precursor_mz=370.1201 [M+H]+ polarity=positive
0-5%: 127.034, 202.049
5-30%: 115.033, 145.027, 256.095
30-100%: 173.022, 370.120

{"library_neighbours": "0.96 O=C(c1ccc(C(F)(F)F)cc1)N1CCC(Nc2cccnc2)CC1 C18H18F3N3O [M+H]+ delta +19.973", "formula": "C17H18F3N3OS", "groups": "amide; benzene ring; piperidine; thiazole; aryl fluoride", "smiles": "FC(F)c1cccc(C(=O)N2CCC(Nc3nc(C)cs3)CC2)c1F", "instrument": "Bruker timsTOF Pro 2", "collision_energy": "20/40/60 eV combined", "ccs": "175.3"}
